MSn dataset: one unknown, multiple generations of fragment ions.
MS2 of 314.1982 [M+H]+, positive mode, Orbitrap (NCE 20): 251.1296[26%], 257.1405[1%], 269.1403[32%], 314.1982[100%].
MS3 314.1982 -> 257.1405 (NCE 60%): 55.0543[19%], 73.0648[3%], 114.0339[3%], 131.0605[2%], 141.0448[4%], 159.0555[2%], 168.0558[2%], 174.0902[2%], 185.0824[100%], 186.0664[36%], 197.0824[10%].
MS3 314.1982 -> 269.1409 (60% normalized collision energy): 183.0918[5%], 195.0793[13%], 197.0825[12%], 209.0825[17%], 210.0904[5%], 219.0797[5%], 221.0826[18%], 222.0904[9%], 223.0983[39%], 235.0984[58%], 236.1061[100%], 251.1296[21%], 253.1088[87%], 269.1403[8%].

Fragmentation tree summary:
C17H24N5O+ -(C3H7N)-> C14H17N4O+
C17H24N5O+ -(C2H7N)-> C15H17N4O+
- Determine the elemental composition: C17H23N5O
- Structure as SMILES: CCNCc1nc2c(N)nc3ccccc3c2n1CC(C)(C)O
- Best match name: Gardiquimod
